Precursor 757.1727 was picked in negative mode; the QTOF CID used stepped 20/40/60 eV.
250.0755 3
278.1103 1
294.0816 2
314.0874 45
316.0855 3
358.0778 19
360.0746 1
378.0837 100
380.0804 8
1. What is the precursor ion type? [2M-H]-
2. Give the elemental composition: C15H17ClF3N3O3
3. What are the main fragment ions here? 378.0837 C15H16ClF3N3O3-
4. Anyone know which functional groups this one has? carboxylic acid, amide, pyridine, piperidine, trifluoromethyl, aryl chloride
5. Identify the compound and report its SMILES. O=C(CC(F)(F)F)NCC1CCCN(c2ncc(C(=O)O)cc2Cl)C1
